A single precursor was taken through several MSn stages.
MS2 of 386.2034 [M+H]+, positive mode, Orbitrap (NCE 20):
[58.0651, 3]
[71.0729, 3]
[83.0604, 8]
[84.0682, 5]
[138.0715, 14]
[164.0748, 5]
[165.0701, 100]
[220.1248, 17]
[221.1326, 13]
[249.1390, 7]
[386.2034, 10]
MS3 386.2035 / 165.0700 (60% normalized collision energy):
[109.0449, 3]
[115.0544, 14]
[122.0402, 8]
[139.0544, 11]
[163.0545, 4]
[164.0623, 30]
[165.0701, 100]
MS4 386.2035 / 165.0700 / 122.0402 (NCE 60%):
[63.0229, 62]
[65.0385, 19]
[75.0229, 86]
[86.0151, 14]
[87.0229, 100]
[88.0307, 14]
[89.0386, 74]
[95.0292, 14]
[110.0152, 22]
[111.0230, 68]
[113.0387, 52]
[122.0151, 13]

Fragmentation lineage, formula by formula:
C25H25FN3+, minus C12H16FN3 gives C13H9+
1. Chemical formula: C25H24FN3
2. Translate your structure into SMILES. CC(=NN1CCN(C2c3ccccc3-c3ccccc32)CC1)c1ccc(F)cc1
